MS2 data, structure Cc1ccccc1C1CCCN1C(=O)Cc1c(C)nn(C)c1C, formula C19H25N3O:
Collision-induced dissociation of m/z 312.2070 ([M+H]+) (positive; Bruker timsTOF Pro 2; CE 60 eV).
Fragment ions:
77.038 3
79.054 2
82.065 18
91.054 9
103.054 2
105.070 17
109.076 4
115.054 11
117.070 5
123.092 100
128.063 7
129.070 10
130.078 10
151.087 3
